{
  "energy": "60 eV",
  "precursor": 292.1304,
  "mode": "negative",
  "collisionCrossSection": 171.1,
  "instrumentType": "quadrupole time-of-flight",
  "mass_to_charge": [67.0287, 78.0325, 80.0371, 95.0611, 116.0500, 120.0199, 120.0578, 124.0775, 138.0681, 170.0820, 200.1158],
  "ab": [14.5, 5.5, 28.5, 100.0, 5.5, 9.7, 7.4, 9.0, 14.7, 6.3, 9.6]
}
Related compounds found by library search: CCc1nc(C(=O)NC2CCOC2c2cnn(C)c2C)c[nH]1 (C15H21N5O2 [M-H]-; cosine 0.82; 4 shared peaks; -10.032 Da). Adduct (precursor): [M-H]-. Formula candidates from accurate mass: C14H19N3O4 (+0.4 ppm), C9H19F4N3O3 (+4.9 ppm), C14H19F4NO (-8.9 ppm); 20 CHNOPSFCl formulas within 10 ppm. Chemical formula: C14H19N3O4. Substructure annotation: carboxylic acid; amide; pyrrolidine; pyrazole. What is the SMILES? CCc1cc(C(=O)N2CC3COCCC3(C(=O)O)C2)n[nH]1.
